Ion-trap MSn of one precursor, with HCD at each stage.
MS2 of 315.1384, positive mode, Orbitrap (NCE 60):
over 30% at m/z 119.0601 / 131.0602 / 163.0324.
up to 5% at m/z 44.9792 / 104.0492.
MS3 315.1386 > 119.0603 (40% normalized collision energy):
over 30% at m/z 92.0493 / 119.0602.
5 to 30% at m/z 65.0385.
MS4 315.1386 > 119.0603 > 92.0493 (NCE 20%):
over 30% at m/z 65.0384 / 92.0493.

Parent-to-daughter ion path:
C15H19N6S+ -(C8H12N4S)-> C7H7N2+ -(CHN)-> C6H6N+
{"adduct": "[M+H]+", "formula": "C15H18N6S", "smiles": "c1ccc2[nH]c(CSc3nnnn3C3CCCCC3)nc2c1"}
